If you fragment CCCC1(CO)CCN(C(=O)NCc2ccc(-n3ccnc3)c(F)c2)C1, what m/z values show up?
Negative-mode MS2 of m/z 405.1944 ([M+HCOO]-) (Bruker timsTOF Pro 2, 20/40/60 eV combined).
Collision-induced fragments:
{"Mz": [161.0515, 216.0579, 339.1826, 359.1897, 405.1927], "abundance": [7, 23, 5, 100, 4], "label": ["C9H6FN2-", "C11H7FN3O-", "C19H23N4O2-", "C19H24FN4O2-", ""]}
CCS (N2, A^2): 202.8
